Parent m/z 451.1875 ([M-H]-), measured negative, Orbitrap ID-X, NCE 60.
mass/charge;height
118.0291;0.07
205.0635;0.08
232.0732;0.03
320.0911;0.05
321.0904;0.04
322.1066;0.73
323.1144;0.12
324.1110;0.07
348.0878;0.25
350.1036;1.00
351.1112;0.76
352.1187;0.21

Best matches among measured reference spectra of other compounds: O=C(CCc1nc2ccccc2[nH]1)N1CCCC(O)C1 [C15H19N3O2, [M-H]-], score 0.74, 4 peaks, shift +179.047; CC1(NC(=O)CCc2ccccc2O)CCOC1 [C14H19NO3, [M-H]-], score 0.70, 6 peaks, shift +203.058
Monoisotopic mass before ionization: 452.1961
What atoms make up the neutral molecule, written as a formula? C26H24N6O2
Composition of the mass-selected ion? C26H23N6O2-
Which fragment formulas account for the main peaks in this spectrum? 352.1187 C21H14N5O-, 350.1036 C21H12N5O-, 205.0635 C13H7N3-, 118.0291 C7H4NO-
Into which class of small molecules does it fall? Benzodiazines
What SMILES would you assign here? CC(C)NC(=O)COc1cccc(-c2nc(Nc3ccc4[nH]ncc4c3)c3ccccc3n2)c1
